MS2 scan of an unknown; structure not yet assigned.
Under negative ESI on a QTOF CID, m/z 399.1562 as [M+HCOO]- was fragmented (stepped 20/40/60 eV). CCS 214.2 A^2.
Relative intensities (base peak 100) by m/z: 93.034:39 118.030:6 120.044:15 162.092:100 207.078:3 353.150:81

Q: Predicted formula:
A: C20H22N2O4
Q: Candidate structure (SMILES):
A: COC(=O)c1cccc(CNC(=O)NC2CC(C)Oc3ccccc32)c1
